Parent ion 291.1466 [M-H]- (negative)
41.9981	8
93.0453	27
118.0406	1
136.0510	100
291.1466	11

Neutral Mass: 292.1535
Formula: C14H20N4O3
Diagnostic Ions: 41.9981 = cyanate
Groups: amide; urea; pyridine
Smiles: CC1(C)CC(NC(=O)Nc2ccc(C(N)=O)nc2)CCO1
Instrument: Orbitrap ID-X
Collision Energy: merged NCE 20/30/60
